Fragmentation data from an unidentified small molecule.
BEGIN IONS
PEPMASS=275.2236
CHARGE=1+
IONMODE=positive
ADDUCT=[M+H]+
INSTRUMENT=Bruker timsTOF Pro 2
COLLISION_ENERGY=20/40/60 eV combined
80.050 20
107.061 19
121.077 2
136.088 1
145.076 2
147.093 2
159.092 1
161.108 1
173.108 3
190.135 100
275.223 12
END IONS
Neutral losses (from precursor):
C5H11N (piperidine) to 190.135
Which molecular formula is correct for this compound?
C16H26N4
SMILES:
Nc1cc(CN2CCCC(N3CCCCC3)C2)ccn1
What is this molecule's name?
4-({[1,3'-bipiperidin]-1'-yl}methyl)pyridin-2-amine
